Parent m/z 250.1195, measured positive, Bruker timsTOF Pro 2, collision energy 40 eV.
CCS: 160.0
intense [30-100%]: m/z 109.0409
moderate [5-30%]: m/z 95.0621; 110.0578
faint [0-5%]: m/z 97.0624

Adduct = [M+H-H2O]+
Candidate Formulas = C12H17N3O4 (+3.3 ppm), C7H18ClN7O2 (+6.5 ppm), C13H18FN3S (+8.4 ppm), C9H21N3O4S (-9.3 ppm); 16 CHNOPSFCl formulas within 10 ppm
Formula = C12H17N3O4
Precursor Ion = C12H16N3O3+
Smiles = Cc1cc(C(=O)NCC2(C(=O)O)CCOCC2)n[nH]1
Name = 4-{[(5-methyl-1H-pyrazol-3-yl)formamido]methyl}oxane-4-carboxylic acid
